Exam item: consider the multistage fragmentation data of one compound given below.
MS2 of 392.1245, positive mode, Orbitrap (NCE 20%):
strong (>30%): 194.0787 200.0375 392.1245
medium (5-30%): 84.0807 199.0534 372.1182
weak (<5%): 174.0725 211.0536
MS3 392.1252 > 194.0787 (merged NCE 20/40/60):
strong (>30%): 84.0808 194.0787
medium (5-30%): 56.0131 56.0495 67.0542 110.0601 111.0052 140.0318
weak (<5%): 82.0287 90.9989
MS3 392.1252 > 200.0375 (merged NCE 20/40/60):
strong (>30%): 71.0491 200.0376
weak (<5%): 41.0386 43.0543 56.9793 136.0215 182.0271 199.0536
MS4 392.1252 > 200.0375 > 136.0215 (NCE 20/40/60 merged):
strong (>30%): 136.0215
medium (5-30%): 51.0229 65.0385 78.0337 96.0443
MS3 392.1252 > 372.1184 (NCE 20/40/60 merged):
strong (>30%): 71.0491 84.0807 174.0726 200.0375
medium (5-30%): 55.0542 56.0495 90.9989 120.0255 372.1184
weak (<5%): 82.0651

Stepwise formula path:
C16H21F3N3O3S+ -(C8H10N2O2S)-> C8H11F3NO+
C16H21F3N3O3S+ -(FH)-> C16H20F2N3O3S+
{"adduct": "[M+H]+", "formula": "C16H20F3N3O3S", "smiles": "O=C(NC1CCN(C(=O)CC(F)(F)F)CC1)c1csc(C2CCCO2)n1"}
